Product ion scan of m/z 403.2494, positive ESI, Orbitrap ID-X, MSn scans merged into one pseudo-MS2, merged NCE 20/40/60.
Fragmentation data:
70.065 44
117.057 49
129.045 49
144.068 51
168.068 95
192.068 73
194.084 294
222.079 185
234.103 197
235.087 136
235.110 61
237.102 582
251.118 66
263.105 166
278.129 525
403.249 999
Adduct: [M+H]+
Formula: C25H30N4O
Fragments: 278.129 C17H16N3O+; 237.102 C15H13N2O+; 194.084 C13H10N2+
Smiles: COc1ccc(-c2nc(N3CCN(C4CCCCC4)CC3)c3ccccc3n2)cc1
